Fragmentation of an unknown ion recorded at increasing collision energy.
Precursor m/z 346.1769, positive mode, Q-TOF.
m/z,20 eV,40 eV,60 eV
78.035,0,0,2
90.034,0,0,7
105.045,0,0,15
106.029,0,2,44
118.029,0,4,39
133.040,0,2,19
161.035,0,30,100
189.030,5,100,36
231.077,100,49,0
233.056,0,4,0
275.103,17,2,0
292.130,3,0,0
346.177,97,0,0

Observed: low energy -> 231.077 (C12H11N2O3+) base peak; high energy -> 161.035 (C8H5N2O2+) base peak.
ADDUCT	[M+H]+
FORMULA	C18H23N3O4
SMILES	CCC1CN(C(=O)c2ccc3c(=O)n(C(C)C)c(=O)[nH]c3c2)CCO1
